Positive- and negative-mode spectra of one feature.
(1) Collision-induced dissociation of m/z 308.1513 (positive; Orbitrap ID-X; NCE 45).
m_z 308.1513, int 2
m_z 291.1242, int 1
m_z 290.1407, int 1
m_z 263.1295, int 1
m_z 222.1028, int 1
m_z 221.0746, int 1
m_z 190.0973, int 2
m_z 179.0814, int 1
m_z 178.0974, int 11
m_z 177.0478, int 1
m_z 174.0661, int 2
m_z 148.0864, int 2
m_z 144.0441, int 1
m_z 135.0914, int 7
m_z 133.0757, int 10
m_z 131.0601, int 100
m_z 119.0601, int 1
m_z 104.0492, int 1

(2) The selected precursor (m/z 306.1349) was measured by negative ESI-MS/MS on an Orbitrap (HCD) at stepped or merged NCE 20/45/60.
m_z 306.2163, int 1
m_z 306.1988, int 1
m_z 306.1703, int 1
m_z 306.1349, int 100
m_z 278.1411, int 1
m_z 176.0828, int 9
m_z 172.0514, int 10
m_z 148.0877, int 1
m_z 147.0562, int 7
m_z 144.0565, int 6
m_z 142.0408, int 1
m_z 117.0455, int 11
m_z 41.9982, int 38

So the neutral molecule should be 307.1440 from 308.1513 as [M+H]+; 307.1422 from 306.1349 as [M-H]-.
FORMULA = C17H17N5O
FRAGMENTS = from the [M+H]+ precursor, 178.0974 C9H12N3O+; 135.0914 C8H11N2+; 133.0757 C8H9N2+; 131.0601 C8H7N2+
SMILES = c1cccc2nc(CNC(=O)c3cc(C)nc(C4CC4)n3)[nH]c12
